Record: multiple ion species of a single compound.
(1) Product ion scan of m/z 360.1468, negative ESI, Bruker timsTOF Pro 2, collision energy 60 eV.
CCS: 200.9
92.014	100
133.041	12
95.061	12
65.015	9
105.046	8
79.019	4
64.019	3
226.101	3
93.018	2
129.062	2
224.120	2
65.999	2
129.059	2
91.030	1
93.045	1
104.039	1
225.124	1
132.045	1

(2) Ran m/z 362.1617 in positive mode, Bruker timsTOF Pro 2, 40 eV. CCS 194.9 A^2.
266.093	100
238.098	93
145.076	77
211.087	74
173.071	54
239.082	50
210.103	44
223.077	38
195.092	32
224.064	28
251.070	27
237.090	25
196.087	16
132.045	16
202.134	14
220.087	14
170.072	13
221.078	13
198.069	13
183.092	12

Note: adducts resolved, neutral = 361.1541 from 360.1468 as [M-H]-, 361.1544 from 362.1617 as [M+H]+.
1. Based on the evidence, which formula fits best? C20H19N5O2
2. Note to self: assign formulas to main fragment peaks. from the [M-H]- precursor, 133.041 C7H5N2O-, 105.046 C6H5N2-, 95.061 C5H7N2-, 65.015 C3HN2-, 64.019 C4H2N-
3. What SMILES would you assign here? Cc1ncn(Cc2cccc(NC(=O)c3cc(-c4ccco4)[nH]n3)c2)c1C
